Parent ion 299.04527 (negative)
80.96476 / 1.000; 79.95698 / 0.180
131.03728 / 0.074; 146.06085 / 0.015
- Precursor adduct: [M-H]-
- State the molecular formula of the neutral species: C10H12N4O5S
- Note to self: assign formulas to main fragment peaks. 80.96476 HO3S-; 79.95698 O3S-
- Detected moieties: phenol; aniline nitrogen; sulfonic acid; urea; benzene ring
- What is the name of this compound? Carbazochrome sulfonic acid
- Enter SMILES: CN1c2cc(O)c(N=NC(N)=O)cc2CC1S(=O)(=O)O
- Instrument: Orbitrap ID-X
- Collision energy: 60% (normalized)
